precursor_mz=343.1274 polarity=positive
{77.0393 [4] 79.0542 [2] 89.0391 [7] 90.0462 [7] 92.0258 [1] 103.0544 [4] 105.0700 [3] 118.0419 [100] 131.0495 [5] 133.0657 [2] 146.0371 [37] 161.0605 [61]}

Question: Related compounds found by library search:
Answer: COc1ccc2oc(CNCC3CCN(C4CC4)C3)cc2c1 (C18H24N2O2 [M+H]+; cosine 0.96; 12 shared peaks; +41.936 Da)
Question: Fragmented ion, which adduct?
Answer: [M+H]+
Question: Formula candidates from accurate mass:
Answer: C16H17F3N2O3 (+2.9 ppm), C14H14F4N6 (-4.3 ppm), C9H23ClN8S2 (+7.5 ppm); 76 CHNOPSFCl formulas within 10 ppm
Question: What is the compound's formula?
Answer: C16H17F3N2O3
Question: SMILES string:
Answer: COc1ccc2oc(CN3CC(C(N)=O)C(C(F)(F)F)C3)cc2c1
Question: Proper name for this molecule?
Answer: (3S,4S)-1-[(5-methoxy-1-benzofuran-2-yl)methyl]-4-(trifluoromethyl)pyrrolidine-3-carboxamide
Question: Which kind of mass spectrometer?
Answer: Bruker timsTOF Pro 2
Question: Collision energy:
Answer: 60 eV
Question: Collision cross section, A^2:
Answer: 177.1
